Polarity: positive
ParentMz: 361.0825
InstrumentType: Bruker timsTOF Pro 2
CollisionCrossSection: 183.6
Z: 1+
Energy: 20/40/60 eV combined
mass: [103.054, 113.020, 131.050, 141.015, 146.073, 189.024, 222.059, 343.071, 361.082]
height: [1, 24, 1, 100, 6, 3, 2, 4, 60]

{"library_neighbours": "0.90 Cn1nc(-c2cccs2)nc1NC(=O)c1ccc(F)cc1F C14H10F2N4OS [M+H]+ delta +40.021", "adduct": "[M+H]+", "formula": "C18H14F2N2O2S", "fragments": "343.071 C18H13F2N2OS+, 141.015 C7H3F2O+, 113.020 C6H3F2+", "smiles": "COc1ccc(-c2nc(NC(=O)c3ccc(F)cc3F)sc2C)cc1"}
